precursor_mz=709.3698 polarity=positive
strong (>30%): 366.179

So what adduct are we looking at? [2M+Na]+. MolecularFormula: C19H25N3O3. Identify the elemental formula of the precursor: C38H50N6NaO6+. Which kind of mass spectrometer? Bruker timsTOF Pro 2. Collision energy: 20/40/60 eV combined. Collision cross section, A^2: 257.3.
